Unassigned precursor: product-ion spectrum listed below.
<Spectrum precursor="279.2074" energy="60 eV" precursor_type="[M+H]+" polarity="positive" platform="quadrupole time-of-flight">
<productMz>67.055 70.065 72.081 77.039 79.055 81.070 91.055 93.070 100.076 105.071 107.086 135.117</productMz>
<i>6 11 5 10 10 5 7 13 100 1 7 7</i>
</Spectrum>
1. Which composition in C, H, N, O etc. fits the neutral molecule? C16H26N2O2
2. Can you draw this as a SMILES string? O=C(CN1CCOCC1)NC1C2CC3CC(C2)CC1C3
